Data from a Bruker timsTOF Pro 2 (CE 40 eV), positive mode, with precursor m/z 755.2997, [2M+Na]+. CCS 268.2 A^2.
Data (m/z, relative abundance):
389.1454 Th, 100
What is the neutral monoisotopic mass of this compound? 366.1555. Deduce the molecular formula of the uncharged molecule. C19H21F3N2O2.
